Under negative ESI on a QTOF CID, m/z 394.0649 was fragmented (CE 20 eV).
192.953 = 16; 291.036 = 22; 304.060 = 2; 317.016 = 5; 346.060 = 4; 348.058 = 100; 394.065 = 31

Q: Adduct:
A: [M+HCOO]-
Q: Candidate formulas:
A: C13H17ClFN3O3S (+1.1 ppm), C10H15ClF3N3O5 (+4.2 ppm), C10H16Cl2F3N5O (-4.9 ppm), C9H13ClFN9OS (+8.8 ppm), C8H15ClF3N7OS (-9.3 ppm); 105 CHNOPSFCl formulas within 10 ppm
Q: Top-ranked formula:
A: C13H17ClFN3O3S
Q: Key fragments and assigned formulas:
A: 348.058 C13H16ClFN3O3S-, 317.016 C12H11ClFN2O3S-, 192.953 C6H3ClFO2S-
Q: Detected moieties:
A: sulfonamide, urea, benzene ring, piperidine, aryl fluoride, aryl chloride
Q: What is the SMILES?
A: c1(F)ccc(S(=O)(=O)N2CCCC(NC(=O)NC)C2)cc1Cl
